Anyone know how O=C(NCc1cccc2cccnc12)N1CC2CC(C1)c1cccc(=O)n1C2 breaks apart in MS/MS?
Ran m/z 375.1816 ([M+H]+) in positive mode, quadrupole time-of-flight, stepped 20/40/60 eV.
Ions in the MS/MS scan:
115.055	2.8
141.058	2.7 (C10H7N+)
142.066	100.0 (C10H8N+)
148.077	10.0 (C9H10NO+)
185.072	29.7 (C11H9N2O+)
191.119	60.2 (C11H15N2O+)
375.183	60.0 (C22H23N4O2+)
Ion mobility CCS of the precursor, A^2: 174.1
